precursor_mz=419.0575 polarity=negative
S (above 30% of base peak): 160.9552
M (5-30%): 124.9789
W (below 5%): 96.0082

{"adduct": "[M-H]-", "neutral_mass": "420.0644", "formula": "C20H18Cl2N2O4", "precursor_ion": "C20H17Cl2N2O4-", "rdbe": "12", "groups": "ester, amide, methoxy, benzene ring, indole, aryl chloride", "smiles": "c1(Cl)ccc(OCC(=O)NC(Cc2c[nH]c3ccccc23)C(=O)OC)c(Cl)c1", "instrument": "Orbitrap ID-X", "collision_energy": "NCE 60%"}
